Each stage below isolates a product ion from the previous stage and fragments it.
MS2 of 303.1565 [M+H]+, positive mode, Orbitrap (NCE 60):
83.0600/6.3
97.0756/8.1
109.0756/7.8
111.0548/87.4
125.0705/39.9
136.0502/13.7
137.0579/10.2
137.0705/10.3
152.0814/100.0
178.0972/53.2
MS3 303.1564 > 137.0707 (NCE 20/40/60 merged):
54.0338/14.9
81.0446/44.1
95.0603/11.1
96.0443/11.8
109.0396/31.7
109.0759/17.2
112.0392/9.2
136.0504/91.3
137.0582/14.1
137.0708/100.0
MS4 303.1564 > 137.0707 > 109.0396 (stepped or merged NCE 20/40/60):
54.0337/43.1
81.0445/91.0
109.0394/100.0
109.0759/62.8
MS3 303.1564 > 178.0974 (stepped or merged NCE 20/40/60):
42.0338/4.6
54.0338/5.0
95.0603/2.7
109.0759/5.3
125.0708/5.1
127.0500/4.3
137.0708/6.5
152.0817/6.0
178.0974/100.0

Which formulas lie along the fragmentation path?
C14H19N6O2+ -(C7H10N4O)-> C7H9N2O+ -(C2H4)-> C5H5N2O+
C14H19N6O2+ -(C5H7N3O)-> C9H12N3O+
FORMULA	C14H18N6O2
SMILES	COc1cc(N2CCN(c3nccn(C)c3=O)CC2)ncn1
NAME	3-[4-(6-methoxypyrimidin-4-yl)piperazin-1-yl]-1-methyl-1,2-dihydropyrazin-2-one
